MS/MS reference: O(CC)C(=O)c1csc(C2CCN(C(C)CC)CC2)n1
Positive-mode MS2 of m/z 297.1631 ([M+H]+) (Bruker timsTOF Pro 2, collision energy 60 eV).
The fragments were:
strong (>30%): 167.064 [C8H11N2S+] 167.028 139.033 138.038 [C7H8NS+] 134.084 133.077 123.092 111.027 94.066 82.066 [C5H8N+]
medium (5-30%): 114.037 [C5H8NS+] 97.011
